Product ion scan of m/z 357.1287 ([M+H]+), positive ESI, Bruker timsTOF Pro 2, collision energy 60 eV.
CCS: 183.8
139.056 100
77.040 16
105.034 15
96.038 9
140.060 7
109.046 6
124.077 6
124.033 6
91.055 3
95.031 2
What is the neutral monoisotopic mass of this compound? 356.1206. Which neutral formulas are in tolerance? C16H21FN2O4S (+2.3 ppm), C11H22ClFN6O2S (+4.7 ppm), C16H21F5OS (-5.3 ppm), C13H22F6O2S (-8.6 ppm); 100 CHNOPSFCl formulas within 10 ppm. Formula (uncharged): C16H21FN2O4S. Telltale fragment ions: 109.046 = fluorobenzyl. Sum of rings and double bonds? 7. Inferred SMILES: c1(OC)ccc(CN(C)Cc2ccc(S(=O)(=O)N(C)C)o2)cc1F.
